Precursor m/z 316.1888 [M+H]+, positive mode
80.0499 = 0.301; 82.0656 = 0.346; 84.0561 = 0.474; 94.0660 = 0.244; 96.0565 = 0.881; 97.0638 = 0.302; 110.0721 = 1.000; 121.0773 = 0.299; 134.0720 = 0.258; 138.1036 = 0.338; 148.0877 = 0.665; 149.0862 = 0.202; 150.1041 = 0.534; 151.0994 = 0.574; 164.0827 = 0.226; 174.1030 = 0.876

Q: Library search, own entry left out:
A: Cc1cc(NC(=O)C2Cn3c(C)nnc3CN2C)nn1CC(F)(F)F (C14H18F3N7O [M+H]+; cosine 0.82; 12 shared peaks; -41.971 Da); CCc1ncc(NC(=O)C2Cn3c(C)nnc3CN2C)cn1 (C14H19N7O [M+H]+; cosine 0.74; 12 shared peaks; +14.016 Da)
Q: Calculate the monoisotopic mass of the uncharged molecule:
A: 315.1808
Q: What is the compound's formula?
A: C15H21N7O
Q: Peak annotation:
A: 174.1030 C10H12N3+, 151.0994 C7H11N4+, 150.1041 C8H12N3+, 148.0877 C8H10N3+, 110.0721 C5H8N3+, 96.0565 C4H6N3+, 84.0561 C3H6N3+, 82.0656 C5H8N+
Q: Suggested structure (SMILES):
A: Cc1nnc2n1CC(C(=O)Nc1cc(C3CC3)n(C)n1)N(C)C2
Q: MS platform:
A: Bruker timsTOF Pro 2
Q: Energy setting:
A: 60 eV
Q: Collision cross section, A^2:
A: 178.3
